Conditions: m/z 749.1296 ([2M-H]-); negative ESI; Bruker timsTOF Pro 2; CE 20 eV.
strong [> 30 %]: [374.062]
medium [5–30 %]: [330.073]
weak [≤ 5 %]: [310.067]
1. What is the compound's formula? C17H14FN3O4S
